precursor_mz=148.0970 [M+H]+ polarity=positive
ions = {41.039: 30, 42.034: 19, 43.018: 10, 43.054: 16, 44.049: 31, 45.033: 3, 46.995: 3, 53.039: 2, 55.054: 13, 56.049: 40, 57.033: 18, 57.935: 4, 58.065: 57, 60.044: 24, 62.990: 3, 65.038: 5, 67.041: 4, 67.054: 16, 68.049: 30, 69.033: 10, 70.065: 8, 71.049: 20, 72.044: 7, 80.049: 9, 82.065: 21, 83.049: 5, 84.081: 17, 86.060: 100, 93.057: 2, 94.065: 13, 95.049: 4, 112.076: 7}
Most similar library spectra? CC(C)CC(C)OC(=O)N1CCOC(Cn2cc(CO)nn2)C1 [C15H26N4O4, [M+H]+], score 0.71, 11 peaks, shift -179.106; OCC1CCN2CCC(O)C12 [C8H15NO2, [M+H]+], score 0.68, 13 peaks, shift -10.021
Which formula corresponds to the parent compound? C6H13NO3
Identify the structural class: Organoheterocyclic compounds / Piperidines
In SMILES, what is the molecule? OCC1NCCC(O)C1O
Library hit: Fagomine
Where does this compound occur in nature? Morus alba, Castanospermum australe and others
Which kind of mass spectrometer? Orbitrap ID-X
Energy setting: NCE 60%
